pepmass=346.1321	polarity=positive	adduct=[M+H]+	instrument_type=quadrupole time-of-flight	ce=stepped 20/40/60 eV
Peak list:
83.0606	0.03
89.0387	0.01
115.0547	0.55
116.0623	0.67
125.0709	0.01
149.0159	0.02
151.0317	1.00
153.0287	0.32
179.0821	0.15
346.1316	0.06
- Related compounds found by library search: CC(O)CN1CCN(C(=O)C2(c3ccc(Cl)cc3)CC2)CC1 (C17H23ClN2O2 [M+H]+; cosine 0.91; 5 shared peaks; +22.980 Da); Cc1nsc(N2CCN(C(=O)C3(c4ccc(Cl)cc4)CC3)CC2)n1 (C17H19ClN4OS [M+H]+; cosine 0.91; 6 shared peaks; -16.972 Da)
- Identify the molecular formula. C18H20ClN3O2
- Elucidated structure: O=C(CCCc1nc(C2CC2)no1)N1CCC1c1ccc(Cl)cc1
